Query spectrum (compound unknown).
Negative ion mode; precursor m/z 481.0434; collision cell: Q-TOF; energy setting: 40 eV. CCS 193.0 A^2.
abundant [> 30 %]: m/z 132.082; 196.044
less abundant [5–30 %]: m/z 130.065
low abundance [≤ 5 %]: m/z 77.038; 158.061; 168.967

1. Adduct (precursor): [M+HCOO]-
2. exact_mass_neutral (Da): 436.0456
3. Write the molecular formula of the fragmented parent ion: C20H22BrN2O5S-
4. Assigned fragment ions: 196.044 C9H10NO2S-, 132.082 C9H10N-, 130.065 C9H8N-
5. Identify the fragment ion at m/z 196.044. C9H10NO2S-
6. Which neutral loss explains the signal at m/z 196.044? C11H12BrNO3
7. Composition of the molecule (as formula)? C19H21BrN2O3S
8. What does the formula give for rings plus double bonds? 10
9. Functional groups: urea; benzene ring; aryl bromide
10. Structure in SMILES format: CC(Cc1ccccc1Br)NC(=O)N1CCS(=O)(=O)c2ccccc2C1
